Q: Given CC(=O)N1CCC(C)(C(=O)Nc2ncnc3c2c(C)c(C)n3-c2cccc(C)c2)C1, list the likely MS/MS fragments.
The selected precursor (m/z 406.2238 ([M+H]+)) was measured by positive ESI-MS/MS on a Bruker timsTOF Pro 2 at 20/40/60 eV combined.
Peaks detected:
strong (>30%): 406.225 84.081
medium (5-30%): 265.145 254.137 253.145 236.119 221.095
weak (<5%): 126.092
